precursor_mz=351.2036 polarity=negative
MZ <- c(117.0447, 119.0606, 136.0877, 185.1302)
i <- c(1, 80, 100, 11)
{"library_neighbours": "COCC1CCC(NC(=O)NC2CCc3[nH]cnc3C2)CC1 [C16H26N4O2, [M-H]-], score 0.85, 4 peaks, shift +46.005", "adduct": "[M+HCOO]-", "candidate_formulas": "C16H26N4O2 (-0.6 ppm), C15H30O6 (+3.8 ppm), C14H25F3N4 (+7.4 ppm), C12H22N10 (+8.2 ppm); 12 CHNOPSFCl formulas within 10 ppm", "formula": "C16H26N4O2", "groups": "methoxy, urea, pyrazole", "smiles": "COCC1CCC(NC(=O)NC2CCCc3cn[nH]c32)CC1", "instrument": "Bruker timsTOF Pro 2", "collision_energy": "40 eV", "ccs": "191.0"}
